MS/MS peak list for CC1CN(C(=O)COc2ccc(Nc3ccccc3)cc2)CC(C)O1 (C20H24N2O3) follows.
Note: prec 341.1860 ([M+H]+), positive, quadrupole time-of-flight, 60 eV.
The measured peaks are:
108.045 10
127.055 9
128.062 25
129.070 49
154.066 10
155.073 9
156.081 32
166.065 11
168.081 10
184.076 88
185.084 100
Collision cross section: 195.0
